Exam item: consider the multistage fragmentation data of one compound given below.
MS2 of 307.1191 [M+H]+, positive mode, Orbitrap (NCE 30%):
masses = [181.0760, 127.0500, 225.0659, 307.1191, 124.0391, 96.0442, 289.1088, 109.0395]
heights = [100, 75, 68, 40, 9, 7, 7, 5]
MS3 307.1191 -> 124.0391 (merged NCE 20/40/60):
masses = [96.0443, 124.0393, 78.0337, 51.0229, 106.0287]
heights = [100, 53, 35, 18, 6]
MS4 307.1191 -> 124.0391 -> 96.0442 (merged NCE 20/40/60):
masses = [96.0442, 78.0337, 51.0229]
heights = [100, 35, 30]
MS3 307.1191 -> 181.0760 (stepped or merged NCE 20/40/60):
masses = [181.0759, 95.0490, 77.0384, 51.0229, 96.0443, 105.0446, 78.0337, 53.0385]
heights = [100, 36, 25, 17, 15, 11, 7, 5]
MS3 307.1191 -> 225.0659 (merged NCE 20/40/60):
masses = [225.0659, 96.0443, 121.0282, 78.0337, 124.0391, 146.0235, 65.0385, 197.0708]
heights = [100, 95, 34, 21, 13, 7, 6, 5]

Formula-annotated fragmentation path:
C17H15N4O2+ -(C5H6N2O2)-> C12H9N2+
C17H15N4O2+ -(C4H6N2)-> C13H9N2O2+
Assigned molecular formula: C17H14N4O2
Putative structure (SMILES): Cn1ccnc1C(=O)c1ccc(NC(=O)c2ccccn2)cc1
